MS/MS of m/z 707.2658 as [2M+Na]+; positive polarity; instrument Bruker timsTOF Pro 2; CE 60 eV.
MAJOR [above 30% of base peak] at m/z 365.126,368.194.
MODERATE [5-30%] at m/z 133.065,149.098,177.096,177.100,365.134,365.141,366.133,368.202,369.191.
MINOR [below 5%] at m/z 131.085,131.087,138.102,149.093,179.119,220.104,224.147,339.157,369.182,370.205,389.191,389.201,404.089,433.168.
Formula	C19H19FN2O3
Precursor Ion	C38H38F2N4NaO6+
Fragments	133.065 C9H9O+
Rdbe	11
Smiles	O=C(Cc1ccccc1)NCCNC(=O)C1Cc2cc(F)ccc2O1
Name	N-{2-[(5-fluoro-2,3-dihydro-1-benzofuran-2-yl)formamido]ethyl}-2-phenylacetamide
